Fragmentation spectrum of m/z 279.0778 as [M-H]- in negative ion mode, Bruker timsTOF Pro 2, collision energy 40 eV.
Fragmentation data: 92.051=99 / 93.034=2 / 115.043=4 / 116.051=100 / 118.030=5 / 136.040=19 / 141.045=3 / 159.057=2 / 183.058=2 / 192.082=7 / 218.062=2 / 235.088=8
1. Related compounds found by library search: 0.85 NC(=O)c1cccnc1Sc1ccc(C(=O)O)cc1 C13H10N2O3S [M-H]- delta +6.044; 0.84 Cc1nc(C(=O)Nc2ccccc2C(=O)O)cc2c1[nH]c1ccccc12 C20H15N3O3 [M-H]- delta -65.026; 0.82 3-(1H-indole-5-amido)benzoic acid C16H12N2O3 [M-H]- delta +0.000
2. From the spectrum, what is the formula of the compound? C16H12N2O3
3. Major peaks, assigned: 235.088 C15H11N2O-, 136.040 C7H6NO2-, 118.030 C7H4NO-, 116.051 C8H6N-, 115.043 C8H5N-, 92.051 C6H6N-
4. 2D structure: O=C(O)c1ccc(NC(=O)c2cccc3cc[nH]c23)cc1
5. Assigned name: 4-(1H-indole-7-amido)benzoic acid
